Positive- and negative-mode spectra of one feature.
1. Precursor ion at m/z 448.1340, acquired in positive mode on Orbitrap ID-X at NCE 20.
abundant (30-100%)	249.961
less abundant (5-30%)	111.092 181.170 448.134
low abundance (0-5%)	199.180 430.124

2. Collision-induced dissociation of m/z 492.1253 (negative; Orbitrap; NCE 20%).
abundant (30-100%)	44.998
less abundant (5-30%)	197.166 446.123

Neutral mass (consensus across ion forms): 447.1267 from 448.1340 as [M+H]+, 447.1271 from 492.1253 as [M+HCOO]-
1. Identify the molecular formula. C20H26BrN5O2
2. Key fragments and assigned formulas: from the [M+HCOO]- precursor, 197.166 C11H21N2O-
3. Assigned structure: CCCC(C)NC(=O)C1CCCN(C(=O)c2ccc(Br)cc2-n2cncn2)C1
